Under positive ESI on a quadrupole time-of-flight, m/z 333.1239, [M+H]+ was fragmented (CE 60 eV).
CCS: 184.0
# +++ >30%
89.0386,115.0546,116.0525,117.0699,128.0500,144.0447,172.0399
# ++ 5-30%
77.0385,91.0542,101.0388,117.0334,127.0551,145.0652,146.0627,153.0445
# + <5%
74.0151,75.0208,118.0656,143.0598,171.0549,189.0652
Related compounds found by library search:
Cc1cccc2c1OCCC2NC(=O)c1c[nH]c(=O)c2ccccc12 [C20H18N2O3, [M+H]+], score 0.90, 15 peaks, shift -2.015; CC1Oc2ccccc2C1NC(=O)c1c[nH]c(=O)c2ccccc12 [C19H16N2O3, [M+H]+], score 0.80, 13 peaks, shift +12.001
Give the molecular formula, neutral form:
C20H16N2O3
What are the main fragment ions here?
144.0447 C9H6NO+, 128.0500 C9H6N+, 117.0699 C9H9+, 115.0546 C9H7+, 89.0386 C7H5+
Unsaturation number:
14
Give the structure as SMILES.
CC(NC(=O)c1c[nH]c(=O)c2ccccc12)c1cc2ccccc2o1
